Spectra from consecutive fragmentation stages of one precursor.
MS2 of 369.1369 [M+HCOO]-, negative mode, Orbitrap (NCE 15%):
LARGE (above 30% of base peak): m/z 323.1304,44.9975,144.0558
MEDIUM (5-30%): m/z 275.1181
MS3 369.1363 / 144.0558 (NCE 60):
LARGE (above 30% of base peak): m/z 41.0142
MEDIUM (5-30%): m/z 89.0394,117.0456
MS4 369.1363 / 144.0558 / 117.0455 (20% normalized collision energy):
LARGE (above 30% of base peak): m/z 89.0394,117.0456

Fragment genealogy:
C19H18FN4O3-, minus C11H12FNO3 gives C8H6N3-, minus CHN gives C7H5N2-
1. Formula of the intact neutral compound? C18H17FN4O
2. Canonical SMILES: Cc1cccc(C(=O)NCCn2cc(-c3ccccc3)nn2)c1F
